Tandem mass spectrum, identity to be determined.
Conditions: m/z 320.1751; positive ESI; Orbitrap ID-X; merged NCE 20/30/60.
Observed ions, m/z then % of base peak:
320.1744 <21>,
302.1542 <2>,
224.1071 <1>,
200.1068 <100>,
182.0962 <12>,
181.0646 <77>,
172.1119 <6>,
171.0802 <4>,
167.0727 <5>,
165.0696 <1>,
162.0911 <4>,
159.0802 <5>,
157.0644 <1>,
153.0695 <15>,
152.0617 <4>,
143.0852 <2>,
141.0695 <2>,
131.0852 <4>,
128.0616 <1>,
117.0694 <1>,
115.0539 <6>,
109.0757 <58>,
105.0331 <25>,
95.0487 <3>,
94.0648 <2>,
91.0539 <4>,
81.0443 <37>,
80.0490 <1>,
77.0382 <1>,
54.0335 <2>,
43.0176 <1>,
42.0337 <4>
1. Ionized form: [M+H]+
2. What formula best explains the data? C20H21N3O
3. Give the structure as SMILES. CCn1cc(CN(C)C(=O)c2ccc(-c3ccccc3)cc2)cn1
